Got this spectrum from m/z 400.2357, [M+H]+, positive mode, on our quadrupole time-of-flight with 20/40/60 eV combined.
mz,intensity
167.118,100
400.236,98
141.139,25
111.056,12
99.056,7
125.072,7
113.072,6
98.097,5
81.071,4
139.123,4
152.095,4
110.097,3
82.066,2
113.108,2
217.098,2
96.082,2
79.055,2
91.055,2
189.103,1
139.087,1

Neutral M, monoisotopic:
399.2270
For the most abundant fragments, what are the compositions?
167.118 C9H15N2O+; 141.139 C8H17N2+; 111.056 C5H7N2O+
Ion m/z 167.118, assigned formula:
C9H15N2O+
Molecular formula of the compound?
C21H29N5O3
Molecular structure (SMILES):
CN1C2CCC1CN(C(=O)NCc1ccc(C(=O)N3CCNC(=O)C3)cc1)CC2
State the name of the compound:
9-methyl-N-{[4-(3-oxopiperazine-1-carbonyl)phenyl]methyl}-3,9-diazabicyclo[4.2.1]nonane-3-carboxamide
